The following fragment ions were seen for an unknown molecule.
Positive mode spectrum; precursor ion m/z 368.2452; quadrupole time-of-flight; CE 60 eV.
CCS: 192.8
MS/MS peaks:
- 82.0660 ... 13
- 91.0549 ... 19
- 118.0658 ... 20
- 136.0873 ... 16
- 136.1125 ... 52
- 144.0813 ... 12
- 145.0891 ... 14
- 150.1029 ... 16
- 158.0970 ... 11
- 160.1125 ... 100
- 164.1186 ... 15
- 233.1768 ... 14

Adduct [M+H]+ -> M = 368.2452 - 1.0073 = 367.2379 Da
Only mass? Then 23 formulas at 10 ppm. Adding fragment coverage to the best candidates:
C18H30FN5O2 -1.2 ppm, 100%
C21H29N5O +1.9 ppm, 100%
C19H34N3O2P -2.6 ppm, 95%
C18H33N5OS -7.2 ppm, 100%
Coverage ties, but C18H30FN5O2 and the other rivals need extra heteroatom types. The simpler C21H29N5O is right (+1.9 ppm; RDBE 10).
Explained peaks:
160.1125 C11H14N+, loss of C10H16N4O
136.1125 C9H14N+, loss of C12H16N4O
136.0873 C7H10N3+, loss of C14H20N2O
118.0658 C8H8N+, loss of C13H22N4O
91.0549 C7H7+, loss of C14H23N5O
Note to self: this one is CCc1nc(C2CCN(C3CCCN(c4ccc(C)cc4)C3=O)CC2)n[nH]1, C21H29N5O.
